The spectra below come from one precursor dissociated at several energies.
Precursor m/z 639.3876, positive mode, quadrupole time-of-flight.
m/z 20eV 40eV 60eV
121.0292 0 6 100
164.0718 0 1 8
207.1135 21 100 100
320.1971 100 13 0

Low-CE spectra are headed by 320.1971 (C17H26N3O3+); high-CE spectra are headed by 207.1135 (C11H15N2O2+).
ADDUCT: [2M+H]+
FRAGMENTS: 320.1971 C17H26N3O3+; 207.1135 C11H15N2O2+; 121.0292 C7H5O2+
FORMULA: C17H25N3O3
SMILES: CC(C)C(C)NC(=O)N1CCN(C(=O)c2cccc(O)c2)CC1
